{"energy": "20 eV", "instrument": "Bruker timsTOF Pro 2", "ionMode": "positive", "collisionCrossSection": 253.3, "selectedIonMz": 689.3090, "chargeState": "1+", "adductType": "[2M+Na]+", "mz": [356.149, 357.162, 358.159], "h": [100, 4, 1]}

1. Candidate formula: C16H20FN5O2
2. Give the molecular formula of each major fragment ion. 356.149 C16H20FN5NaO2+
